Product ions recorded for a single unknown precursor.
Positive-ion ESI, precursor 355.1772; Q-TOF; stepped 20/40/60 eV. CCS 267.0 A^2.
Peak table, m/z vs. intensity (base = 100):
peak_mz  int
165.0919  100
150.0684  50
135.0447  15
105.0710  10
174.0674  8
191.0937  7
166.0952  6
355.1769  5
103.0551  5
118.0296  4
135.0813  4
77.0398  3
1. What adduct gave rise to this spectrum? [M+H]+
2. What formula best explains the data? C19H22N4O3
3. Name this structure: N-[1-(2,5-dimethoxyphenyl)ethyl]-1-ethyl-1H-1,2,3-benzotriazole-5-carboxamide
4. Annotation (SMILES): n1(CC)nnc2cc(C(=O)NC(C)c3cc(OC)ccc3OC)ccc21
